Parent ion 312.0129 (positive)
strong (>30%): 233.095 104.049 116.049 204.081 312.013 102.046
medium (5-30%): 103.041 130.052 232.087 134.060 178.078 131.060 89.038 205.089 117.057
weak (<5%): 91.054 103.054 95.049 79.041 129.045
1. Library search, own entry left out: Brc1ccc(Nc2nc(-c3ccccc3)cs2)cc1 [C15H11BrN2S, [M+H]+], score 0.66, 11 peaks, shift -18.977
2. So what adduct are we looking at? [M+H]+
3. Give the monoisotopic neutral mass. 311.0058
4. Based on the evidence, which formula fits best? C15H10BrN3
5. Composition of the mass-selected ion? C15H11BrN3+
6. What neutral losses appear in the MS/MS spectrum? Br (a bromine radical) to 233.095, BrH (hydrogen bromide) to 232.087
7. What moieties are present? benzene ring; aryl bromide
8. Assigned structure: Brc1ccc(-c2nc3n(n2)Cc2ccccc2-3)cc1
9. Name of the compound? 2-(4-bromophenyl)-5H-[1,2,4]triazolo[5,1-a]isoindole
10. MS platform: Orbitrap ID-X
11. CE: NCE 60
